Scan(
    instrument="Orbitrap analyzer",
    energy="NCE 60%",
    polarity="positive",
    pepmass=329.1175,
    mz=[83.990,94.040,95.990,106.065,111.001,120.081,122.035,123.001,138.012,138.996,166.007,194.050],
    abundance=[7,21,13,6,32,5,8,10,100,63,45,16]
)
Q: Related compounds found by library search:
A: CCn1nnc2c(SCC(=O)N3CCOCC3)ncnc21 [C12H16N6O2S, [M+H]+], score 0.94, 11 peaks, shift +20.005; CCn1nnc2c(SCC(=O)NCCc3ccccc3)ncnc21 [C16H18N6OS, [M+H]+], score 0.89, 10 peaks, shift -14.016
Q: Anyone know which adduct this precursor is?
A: [M+H]+
Q: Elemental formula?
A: C15H16N6OS
Q: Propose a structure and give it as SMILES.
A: CCn1nnc2c(SCC(=O)N(C)c3ccccc3)ncnc21
